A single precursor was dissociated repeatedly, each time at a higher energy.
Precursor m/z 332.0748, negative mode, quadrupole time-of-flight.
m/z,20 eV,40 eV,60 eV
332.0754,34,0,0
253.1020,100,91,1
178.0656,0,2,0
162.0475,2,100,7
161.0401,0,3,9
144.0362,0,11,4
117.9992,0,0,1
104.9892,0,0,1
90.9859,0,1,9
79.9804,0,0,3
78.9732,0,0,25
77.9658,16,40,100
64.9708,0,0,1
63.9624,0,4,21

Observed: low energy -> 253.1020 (C12H17N2O2S-) base peak; high energy -> 77.9658 (NO2S-) base peak.
- What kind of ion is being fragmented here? [M-H]-
- Assigned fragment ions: 253.1020 C12H17N2O2S-; 162.0475 C5H10N2O2S-; 144.0362 C5H8N2OS-; 78.9732 HNO2S-; 77.9658 NO2S-; 63.9624 O2S-
- Formula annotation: C12H19N3O4S2
- Inferred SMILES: NS(=O)(=O)N1CCC(NS(=O)(=O)Cc2ccccc2)CC1
